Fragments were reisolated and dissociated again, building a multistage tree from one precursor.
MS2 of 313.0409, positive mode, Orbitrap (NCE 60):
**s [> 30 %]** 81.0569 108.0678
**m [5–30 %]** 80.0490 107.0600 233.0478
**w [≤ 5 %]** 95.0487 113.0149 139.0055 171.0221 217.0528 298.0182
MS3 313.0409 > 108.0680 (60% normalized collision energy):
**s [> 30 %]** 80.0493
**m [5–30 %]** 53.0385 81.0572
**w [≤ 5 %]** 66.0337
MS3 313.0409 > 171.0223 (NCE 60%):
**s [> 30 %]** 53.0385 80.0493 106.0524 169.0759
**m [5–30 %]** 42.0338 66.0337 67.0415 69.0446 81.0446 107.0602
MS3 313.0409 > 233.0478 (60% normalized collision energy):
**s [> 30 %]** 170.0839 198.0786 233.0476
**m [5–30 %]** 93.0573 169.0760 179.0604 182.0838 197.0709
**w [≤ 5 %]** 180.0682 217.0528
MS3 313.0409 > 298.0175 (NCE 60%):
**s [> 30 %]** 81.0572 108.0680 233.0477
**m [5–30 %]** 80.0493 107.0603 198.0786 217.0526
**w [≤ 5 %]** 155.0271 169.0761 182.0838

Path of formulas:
C13H14ClN2O3S+ -(C7H6ClO3S)-> C6H8N2+
C13H14ClN2O3S+ -(C7H7ClO)-> C6H7N2O2S+
C13H14ClN2O3S+ -(CH3)-> C12H11ClN2O3S+
ADDUCT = [M+H]+
FORMULA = C13H13ClN2O3S
NAME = 5-chloro-2-methoxy-N-(2-methylpyridin-4-yl)benzene-1-sulfonamide
SMILES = COc1ccc(Cl)cc1S(=O)(=O)Nc1ccnc(C)c1
